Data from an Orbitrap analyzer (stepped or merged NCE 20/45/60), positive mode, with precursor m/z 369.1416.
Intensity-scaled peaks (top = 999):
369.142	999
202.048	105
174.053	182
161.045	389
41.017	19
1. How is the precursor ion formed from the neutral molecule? [M+Na]+
2. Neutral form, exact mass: 346.1529
3. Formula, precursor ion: C18H22N2NaO5+
4. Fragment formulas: 202.048 C9H9NNaO3+; 174.053 C8H9NNaO2+
5. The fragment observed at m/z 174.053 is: C8H9NNaO2+
6. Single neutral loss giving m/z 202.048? C9H13NO2
7. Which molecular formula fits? C18H22N2O5
8. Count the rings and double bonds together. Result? 9
9. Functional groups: amide, methoxy, benzene ring, pyridine
10. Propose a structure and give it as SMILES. COc1ccccc1OCCNC(=O)Cn1cc(OC)c(=O)cc1C
